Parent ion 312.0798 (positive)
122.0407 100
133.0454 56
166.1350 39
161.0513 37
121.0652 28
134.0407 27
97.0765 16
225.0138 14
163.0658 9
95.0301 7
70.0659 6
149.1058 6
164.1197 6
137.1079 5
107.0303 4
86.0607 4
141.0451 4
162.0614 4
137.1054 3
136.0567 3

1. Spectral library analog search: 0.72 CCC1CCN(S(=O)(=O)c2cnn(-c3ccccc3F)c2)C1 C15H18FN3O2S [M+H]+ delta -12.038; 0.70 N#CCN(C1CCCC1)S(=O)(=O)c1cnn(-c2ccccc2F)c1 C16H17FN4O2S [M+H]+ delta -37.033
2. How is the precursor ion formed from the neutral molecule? [M+H]+
3. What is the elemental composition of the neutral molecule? C13H14FN3O3S
4. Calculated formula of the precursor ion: C13H15FN3O3S+
5. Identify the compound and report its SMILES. O=S(=O)(c1cnn(-c2ccccc2F)c1)N1CCC(O)C1
6. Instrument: Bruker timsTOF Pro 2
7. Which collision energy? 40 eV
8. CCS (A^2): 167.6
